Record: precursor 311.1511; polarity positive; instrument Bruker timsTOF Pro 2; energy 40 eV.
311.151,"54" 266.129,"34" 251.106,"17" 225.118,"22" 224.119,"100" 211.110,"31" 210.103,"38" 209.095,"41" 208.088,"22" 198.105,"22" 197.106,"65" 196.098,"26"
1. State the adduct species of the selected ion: [M+H]+
2. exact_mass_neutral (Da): 310.1430
3. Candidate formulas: C11H24Cl2N6 (-0.4 ppm), C17H18N4O2 (+2.7 ppm), C12H18F4N4O (+6.9 ppm), C12H16F2N8 (-8.9 ppm), C15H28Cl2O2 (-9.1 ppm); 32 CHNOPSFCl formulas within 10 ppm
4. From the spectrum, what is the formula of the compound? C17H18N4O2
5. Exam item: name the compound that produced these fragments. 4-(3-cyano-6,8-dimethylquinolin-4-yl)morpholine-2-carboxamide
6. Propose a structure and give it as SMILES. Cc1cc(C)c2ncc(C#N)c(N3CCOC(C(N)=O)C3)c2c1
